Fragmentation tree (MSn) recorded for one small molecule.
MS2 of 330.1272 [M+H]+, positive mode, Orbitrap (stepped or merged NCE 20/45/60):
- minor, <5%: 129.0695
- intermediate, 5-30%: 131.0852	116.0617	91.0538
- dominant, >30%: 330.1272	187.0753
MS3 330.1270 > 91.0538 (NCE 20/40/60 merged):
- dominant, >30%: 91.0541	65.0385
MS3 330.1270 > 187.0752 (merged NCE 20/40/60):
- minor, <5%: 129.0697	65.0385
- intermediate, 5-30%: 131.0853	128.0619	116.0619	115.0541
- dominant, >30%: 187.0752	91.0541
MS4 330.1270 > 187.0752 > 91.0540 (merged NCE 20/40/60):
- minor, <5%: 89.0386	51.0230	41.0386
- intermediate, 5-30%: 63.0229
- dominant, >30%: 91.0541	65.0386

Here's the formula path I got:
C17H20N3O2S+ -(C5H9N3S)-> C12H11O2+
1. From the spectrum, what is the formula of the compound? C17H19N3O2S
2. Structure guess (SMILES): CCCc1nnc(NC(=O)c2oc3cc(C)c(C)cc3c2C)s1
